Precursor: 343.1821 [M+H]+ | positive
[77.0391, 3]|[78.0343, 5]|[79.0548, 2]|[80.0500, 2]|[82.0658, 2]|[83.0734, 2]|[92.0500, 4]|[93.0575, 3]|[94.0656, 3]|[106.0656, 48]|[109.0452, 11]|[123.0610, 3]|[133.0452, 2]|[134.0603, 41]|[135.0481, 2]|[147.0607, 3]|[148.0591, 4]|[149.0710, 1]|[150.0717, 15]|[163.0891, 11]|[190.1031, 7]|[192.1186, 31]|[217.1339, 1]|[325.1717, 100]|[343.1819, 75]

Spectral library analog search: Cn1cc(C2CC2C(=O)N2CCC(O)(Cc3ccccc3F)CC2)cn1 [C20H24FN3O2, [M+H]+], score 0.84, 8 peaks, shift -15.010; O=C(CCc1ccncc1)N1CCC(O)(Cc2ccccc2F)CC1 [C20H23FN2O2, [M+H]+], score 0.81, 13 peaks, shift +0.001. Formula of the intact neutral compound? C20H23FN2O2. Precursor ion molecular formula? C20H24FN2O2+. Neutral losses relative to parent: H2O (water) to 325.1717. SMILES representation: O=C(CCc1cccnc1)N1CCC(O)(Cc2ccccc2F)CC1. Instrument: Bruker timsTOF Pro 2. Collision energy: stepped 20/40/60 eV. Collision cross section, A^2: 187.9.
